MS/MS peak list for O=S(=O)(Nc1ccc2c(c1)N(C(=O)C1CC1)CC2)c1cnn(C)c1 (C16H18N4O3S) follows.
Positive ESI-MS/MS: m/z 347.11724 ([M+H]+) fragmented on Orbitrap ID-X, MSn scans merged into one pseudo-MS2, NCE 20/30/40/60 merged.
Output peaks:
m/z:347.11658 intensity:65.6; m/z:279.09096 intensity:60.4; m/z:202.11003 intensity:51.8; m/z:201.10221 intensity:33.2; m/z:134.08364 intensity:48.8; m/z:133.07583 intensity:100.0
m/z:106.06493 intensity:74.3; m/z:69.03333 intensity:42.1
